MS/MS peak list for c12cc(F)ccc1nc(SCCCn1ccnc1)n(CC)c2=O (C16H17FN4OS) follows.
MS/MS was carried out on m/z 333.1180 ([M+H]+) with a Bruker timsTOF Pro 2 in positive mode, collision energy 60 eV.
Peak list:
tall [30-100%]: 150.0359 / 179.9926
medium [5-30%]: 95.0300 / 108.0251 / 113.0174 / 122.0407 / 138.0355 / 141.0492 / 151.9972 / 163.0316 / 178.0668 / 223.0347 / 237.0501
short [0-5%]: 81.0456 / 135.0491 / 197.0184
CCS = 174.1
